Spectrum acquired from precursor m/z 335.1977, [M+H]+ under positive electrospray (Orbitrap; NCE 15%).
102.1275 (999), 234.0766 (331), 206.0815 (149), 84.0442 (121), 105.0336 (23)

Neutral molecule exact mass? 334.1893. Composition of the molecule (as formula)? C18H26N2O4. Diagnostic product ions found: 105.0336 = benzoyl. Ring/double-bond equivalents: 7. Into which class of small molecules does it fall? Carboxylic acids and derivatives / Amino acids, peptides, and analogues. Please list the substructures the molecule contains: carboxylic acid, amide, benzene ring. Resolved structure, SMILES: CCCN(CCC)C(=O)C(CCC(=O)O)NC(=O)c1ccccc1. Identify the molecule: proglumide.
